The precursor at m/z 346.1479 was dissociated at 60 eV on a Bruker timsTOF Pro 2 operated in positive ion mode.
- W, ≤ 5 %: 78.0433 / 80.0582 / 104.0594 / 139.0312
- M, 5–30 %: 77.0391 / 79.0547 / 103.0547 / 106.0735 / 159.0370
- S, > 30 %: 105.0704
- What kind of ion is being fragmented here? [M+H]+
- Formulas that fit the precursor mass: C17H17F2N5O (+1.5 ppm), C9H24FN7O2S2 (-3.1 ppm), C11H27N3O5S2 (+4.1 ppm), C12H17F6N5 (+5.2 ppm), C14H23F4NO2S (+6.0 ppm); 59 CHNOPSFCl formulas within 10 ppm
- Composition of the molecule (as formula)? C17H17F2N5O
- Which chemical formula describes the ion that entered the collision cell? C17H18F2N5O+
- Fingerprint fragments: 77.0391 = phenyl
- Predicted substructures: amide; benzene ring; pyrazole
- Structure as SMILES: c1cn(CC(F)F)nc1C(=O)Nc1ccnn1Cc1ccc(C)cc1
